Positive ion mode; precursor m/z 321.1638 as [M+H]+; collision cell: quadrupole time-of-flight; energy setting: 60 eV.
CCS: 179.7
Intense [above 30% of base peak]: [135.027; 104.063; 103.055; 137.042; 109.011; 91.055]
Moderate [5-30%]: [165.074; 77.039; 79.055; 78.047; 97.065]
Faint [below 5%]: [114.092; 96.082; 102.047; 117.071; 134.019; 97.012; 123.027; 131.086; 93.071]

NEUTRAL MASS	320.1558
PRECURSOR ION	C17H25N2O2S+
FRAGMENTS	135.027 C8H7S+; 104.063 C8H8+; 103.055 C8H7+
DIAGNOSTIC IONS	91.055 = benzyl/tropylium, 77.039 = phenyl
FORMULA	C17H24N2O2S
RDBE	7
GROUPS	urea; thioether; benzene ring
SMILES	CCSc1ccc(C(C)NC(=O)NC2CC3CCC2O3)cc1
